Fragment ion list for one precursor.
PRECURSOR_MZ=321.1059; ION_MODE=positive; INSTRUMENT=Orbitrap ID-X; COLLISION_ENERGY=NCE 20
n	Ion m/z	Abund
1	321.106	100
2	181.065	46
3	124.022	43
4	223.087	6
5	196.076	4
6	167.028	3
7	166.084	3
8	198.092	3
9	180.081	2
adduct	[M+H]+
neutral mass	320.0983
fragments	223.087 C14H11N2O+; 181.065 C13H9O+; 124.022 C6H6NS+
formula	C19H16N2OS
groups	amide; benzene ring; thiophene
smiles	Cc1ccc(C=NNC(=O)c2ccc(-c3ccccc3)cc2)s1
